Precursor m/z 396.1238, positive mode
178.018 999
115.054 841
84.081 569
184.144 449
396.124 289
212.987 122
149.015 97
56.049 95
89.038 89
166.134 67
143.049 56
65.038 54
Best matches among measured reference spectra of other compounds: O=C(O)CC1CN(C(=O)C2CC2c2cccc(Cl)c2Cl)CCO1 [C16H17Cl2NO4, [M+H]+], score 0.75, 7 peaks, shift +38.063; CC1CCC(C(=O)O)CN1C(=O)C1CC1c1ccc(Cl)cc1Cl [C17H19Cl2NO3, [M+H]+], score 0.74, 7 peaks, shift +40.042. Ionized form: [M+H]+. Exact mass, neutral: 395.1167. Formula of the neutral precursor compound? C19H23Cl2N3O2. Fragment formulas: 184.144 C9H18N3O+; 115.054 C9H7+; 84.081 C5H10N+. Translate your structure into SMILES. O=C(C1CC1c1ccc(Cl)cc1Cl)N1CCCC(N2CCNCC2=O)C1. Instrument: Orbitrap ID-X, MSn scans merged into one pseudo-MS2. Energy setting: NCE 20/40/45/60 merged.
